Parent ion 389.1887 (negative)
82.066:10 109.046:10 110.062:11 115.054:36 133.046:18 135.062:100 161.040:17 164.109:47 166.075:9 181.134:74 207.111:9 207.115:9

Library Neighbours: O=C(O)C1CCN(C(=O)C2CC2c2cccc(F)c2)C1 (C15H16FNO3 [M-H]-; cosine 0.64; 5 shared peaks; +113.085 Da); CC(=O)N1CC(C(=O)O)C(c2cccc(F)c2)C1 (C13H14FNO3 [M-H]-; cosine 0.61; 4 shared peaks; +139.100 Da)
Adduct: [M+HCOO]-
Formula: C20H25FN2O2
Precursor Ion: C21H26FN2O4-
Fragments: 181.134 C10H17N2O-, 164.109 C10H14NO-, 135.062 C9H8F-
Groups: amide, benzene ring, aryl fluoride
Smiles: O=C(NC1(C(=O)NCC2CC2)CCCC1)C1CC1c1cccc(F)c1
Instrument: Bruker timsTOF Pro 2
Collision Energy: 60 eV
Ccs: 193.4
